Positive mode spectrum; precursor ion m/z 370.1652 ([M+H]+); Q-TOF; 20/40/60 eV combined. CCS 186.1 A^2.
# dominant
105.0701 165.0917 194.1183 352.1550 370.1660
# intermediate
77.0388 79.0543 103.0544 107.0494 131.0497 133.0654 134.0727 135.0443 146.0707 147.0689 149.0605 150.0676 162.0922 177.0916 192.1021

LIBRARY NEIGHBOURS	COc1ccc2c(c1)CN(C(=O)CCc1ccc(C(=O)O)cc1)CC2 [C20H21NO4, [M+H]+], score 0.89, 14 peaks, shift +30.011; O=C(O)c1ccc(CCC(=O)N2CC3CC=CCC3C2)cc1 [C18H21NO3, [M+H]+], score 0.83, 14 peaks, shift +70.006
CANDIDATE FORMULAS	C21H23NO5 (+0.8 ppm), C19H25F2NO2S (+1.4 ppm), C22H27NS2 (-1.5 ppm); 66 CHNOPSFCl formulas within 10 ppm
FORMULA	C21H23NO5
NEUTRAL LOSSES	H2O (water) to 352.1550
SMILES	COc1cc2c(cc1OC)CN(C(=O)CCc1ccc(C(=O)O)cc1)CC2
NAME	4-[3-(6,7-dimethoxy-1,2,3,4-tetrahydroisoquinolin-2-yl)-3-oxopropyl]benzoic acid
